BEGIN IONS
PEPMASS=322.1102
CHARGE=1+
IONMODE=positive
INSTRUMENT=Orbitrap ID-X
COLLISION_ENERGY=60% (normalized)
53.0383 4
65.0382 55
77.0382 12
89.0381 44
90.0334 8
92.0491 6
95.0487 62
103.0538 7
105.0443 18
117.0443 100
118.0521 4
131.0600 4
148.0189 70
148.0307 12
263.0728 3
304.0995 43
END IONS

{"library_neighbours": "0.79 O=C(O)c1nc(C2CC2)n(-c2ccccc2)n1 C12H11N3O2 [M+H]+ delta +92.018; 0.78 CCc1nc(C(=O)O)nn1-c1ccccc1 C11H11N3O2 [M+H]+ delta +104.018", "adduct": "[M+H]+", "neutral_mass": "321.1026", "candidate_formulas": "C9H14ClF2N9 (+0.1 ppm), C17H12FN5O (+1.0 ppm), C10H20N5O3PS (+1.5 ppm), C16H19NO4S (-1.7 ppm), C9H22ClFN3O4P (+2.7 ppm); 25 CHNOPSFCl formulas within 5 ppm", "formula": "C17H12FN5O", "fragments": "304.0995 C17H11FN5+; 263.0728 C15H8FN4+; 148.0189 C8H3FNO+; 117.0443 C7H5N2+; 77.0382 C6H5+", "diagnostic_ions": "77.0382 = phenyl", "smiles": "Cc1nc(NC(=O)c2ccc(C#N)cc2F)nn1-c1ccccc1"}
